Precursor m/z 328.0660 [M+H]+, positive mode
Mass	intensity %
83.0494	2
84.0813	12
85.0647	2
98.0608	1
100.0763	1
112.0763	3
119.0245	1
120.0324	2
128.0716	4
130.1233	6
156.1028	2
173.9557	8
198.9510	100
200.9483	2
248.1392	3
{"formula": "C13H18BrN3O2", "precursor_ion": "C13H19BrN3O2+", "fragments": "198.9510 C6H4BrN2O+, 130.1233 C7H16NO+, 128.0716 C6H10NO2+, 84.0813 C5H10N+", "smiles": "c1(NC(=O)N2CCC(COCC)C2)ccncc1Br", "instrument": "Bruker timsTOF Pro 2", "collision_energy": "40 eV", "ccs": "170.2"}
